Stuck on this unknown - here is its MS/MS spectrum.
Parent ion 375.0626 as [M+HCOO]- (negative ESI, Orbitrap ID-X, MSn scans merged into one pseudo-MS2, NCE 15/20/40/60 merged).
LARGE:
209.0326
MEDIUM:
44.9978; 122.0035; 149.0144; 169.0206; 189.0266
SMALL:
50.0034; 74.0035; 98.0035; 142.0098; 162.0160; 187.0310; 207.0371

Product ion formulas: 209.0326 C10H4F3N2-; 189.0266 C10H3F2N2-; 169.0206 C10H2FN2-. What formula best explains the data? C14H13F3N2O2S. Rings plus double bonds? 8. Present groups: sulfone; nitrile; benzene ring; indole; trifluoromethyl. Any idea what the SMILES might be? CC(CS(C)(=O)=O)n1ccc2c(C(F)(F)F)c(C#N)ccc21.
